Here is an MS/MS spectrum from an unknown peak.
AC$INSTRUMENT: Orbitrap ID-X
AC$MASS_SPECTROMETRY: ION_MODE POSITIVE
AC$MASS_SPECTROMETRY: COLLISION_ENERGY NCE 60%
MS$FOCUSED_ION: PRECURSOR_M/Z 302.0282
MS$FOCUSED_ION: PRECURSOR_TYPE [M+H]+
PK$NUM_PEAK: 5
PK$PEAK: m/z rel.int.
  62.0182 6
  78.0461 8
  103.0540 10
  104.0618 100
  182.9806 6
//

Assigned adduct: [M+H]+. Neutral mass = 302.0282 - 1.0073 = 301.0209 Da.
Allowing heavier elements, C14H12BrN3 fits at -1.8 ppm (RDBE 10).
Annotated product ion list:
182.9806 C8H8Br+, loss of C6H5N3
104.0618 C8H8+, loss of C6H5BrN3
103.0540 C8H7+, loss of C6H6BrN3
78.0461 C6H6+, loss of C8H7BrN3
Fragment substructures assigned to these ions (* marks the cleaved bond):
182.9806 *CCc1ccc(Br)cc1
104.0618 *CCc1ccc(*)cc1
103.0540 *CCc1ccc(*)cc1
78.0461 *c1ccc(*)cc1
In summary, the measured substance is N#Cc1cccnc1NCCc1ccc(Br)cc1, of composition C14H12BrN3.
Closely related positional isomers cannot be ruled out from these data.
